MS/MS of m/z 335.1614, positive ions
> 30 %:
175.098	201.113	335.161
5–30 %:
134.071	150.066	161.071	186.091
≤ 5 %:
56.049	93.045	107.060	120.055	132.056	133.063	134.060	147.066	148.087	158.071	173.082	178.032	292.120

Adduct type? [M+H]+
Give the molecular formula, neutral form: C18H18N6O
Peak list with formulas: 201.113 C11H13N4+; 175.098 C9H11N4+; 161.071 C9H9N2O+
Translate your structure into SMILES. Cc1cc2c(N3CCN(c4nc5ccccc5o4)CC3)nccn2n1
Instrument: Orbitrap ID-X
Collision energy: NCE 20/30/45/60 merged
